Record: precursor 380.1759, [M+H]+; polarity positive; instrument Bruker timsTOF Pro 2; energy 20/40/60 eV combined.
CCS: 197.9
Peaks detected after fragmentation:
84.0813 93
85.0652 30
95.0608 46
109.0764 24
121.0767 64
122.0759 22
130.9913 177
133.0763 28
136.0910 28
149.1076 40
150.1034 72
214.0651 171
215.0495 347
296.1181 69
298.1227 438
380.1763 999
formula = C17H25N5O3S
smiles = Cn1cc(C2CCCCN2S(=O)(=O)c2cnn(C3CCOCC3)c2)cn1
name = 2-(1-methyl-1H-pyrazol-4-yl)-1-{[1-(oxan-4-yl)-1H-pyrazol-4-yl]sulfonyl}piperidine
